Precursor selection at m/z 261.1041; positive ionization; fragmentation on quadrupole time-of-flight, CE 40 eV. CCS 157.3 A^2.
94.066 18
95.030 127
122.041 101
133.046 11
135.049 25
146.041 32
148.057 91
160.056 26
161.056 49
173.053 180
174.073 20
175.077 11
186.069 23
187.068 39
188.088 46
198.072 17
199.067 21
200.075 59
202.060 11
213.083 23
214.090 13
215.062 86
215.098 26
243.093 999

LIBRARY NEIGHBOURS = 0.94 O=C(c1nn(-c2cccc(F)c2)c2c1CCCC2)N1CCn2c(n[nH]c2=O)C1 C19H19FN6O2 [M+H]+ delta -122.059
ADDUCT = [M+H]+
NEUTRAL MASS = 260.0961
FORMULA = C14H13FN2O2
GROUPS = carboxylic acid; benzene ring; pyrazole; aryl fluoride
SMILES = O=C(O)c1nn(-c2cccc(F)c2)c2c1CCCC2
